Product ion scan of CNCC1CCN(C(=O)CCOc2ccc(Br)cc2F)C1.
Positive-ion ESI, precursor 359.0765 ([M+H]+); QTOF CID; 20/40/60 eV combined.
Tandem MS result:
msms = [(70.065,3,"C4H8N+"),(82.065,5,"C5H8N+"),(84.081,59,"C5H10N+"),(96.037,16,"C6H5F+"),(98.096,6,"C6H12N+"),(110.096,4,"C7H12N+"),(115.123,31,"C6H15N2+"),(120.081,3,"C8H10N+"),(124.033,8,"C7H5FO+"),(126.092,5,"C7H12NO+"),(138.092,4),(151.124,7),(169.134,69,"C9H17N2O+"),(172.940,3,"C6H3BrF+"),(202.951,18,"C7H5BrFO+"),(244.961,3,"C9H7BrFO2+"),(359.077,100,"C15H21BrFN2O2+")]
